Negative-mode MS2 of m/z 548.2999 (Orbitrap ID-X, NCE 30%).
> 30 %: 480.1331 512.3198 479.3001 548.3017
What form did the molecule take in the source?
[M+Cl]-
Neutral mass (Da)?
513.3279
Candidate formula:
C29H41F2N5O
Compound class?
Tropane alkaloids
Proper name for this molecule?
Maraviroc
Which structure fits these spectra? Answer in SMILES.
Cc1nnc(C(C)C)n1C1CC2CCC(C1)N2CCC(NC(=O)C1CCC(F)(F)CC1)c1ccccc1
